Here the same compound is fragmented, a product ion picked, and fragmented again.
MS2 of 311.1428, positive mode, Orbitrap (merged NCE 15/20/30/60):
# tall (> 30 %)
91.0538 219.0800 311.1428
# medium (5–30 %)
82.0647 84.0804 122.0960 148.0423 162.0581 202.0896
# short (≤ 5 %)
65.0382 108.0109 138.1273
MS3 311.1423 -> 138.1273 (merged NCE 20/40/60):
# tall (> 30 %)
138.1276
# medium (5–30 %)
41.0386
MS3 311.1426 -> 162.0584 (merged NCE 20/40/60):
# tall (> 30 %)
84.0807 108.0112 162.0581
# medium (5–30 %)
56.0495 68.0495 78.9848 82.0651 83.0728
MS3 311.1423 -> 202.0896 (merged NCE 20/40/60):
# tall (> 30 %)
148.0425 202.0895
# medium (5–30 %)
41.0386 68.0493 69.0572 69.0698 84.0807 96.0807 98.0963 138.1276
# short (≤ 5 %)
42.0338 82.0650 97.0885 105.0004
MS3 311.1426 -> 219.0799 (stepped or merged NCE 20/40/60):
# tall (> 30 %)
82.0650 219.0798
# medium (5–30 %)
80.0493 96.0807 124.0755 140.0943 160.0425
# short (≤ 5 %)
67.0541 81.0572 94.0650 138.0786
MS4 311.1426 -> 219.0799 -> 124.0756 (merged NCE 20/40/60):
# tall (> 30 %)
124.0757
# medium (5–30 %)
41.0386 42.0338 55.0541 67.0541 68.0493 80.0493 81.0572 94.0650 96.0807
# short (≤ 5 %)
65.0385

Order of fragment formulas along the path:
C15H23N2O3S+ -(C9H11NO)-> C6H12NO2S+
C15H23N2O3S+ -(C7H8)-> C8H15N2O3S+ -(CH5NO2S)-> C7H10NO+
Q: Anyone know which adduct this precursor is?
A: [M+H]+
Q: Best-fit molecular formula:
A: C15H22N2O3S
Q: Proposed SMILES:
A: CN(Cc1ccccc1)C(=O)C1CCN(S(C)(=O)=O)CC1
Q: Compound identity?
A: N-benzyl-N-methyl-1-(methylsulfonyl)-4-piperidinecarboxamide
